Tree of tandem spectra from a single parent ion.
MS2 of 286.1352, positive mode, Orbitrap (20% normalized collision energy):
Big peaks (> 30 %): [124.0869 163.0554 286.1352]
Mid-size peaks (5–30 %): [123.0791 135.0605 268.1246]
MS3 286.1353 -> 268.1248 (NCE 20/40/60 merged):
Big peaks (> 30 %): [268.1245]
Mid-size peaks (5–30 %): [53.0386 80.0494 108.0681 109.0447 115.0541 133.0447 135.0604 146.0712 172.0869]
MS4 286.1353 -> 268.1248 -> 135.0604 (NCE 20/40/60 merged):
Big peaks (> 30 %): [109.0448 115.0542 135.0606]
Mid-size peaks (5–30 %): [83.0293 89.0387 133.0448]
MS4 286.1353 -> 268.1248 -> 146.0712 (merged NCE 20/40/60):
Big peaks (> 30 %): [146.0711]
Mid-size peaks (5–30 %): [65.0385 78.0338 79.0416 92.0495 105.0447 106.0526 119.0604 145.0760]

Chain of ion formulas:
C16H17FN3O+ -(H2O)-> C16H15FN3+ -(C7H7N3)-> C9H8F+
C16H17FN3O+ -(H2O)-> C16H15FN3+ -(C8H7F)-> C8H8N3+
How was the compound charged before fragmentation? [M+H]+. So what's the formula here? C16H16FN3O. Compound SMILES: Cc1cc(CNC(=O)C2CC2c2ccc(F)cc2)ncn1.
